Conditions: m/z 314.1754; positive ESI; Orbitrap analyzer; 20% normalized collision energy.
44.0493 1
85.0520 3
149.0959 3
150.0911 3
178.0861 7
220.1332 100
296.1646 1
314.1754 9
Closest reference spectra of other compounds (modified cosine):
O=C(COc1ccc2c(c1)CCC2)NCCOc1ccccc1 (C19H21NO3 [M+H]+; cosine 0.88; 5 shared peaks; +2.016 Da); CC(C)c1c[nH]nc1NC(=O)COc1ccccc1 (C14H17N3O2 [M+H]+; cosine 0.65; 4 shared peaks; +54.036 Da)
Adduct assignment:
[M+H]+
Mass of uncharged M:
313.1678
Possible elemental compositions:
C19H23NO3 (+1.1 ppm), C17H25F2NS (+1.7 ppm), C11H27N3O5S (+3.1 ppm); 14 CHNOPSFCl formulas within 5 ppm
Which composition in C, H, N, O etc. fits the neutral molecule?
C19H23NO3
Mass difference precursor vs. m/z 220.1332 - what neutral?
C6H6O
Double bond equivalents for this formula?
9
Top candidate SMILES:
CC(C)c1ccc(OCC(=O)NCCOc2ccccc2)cc1
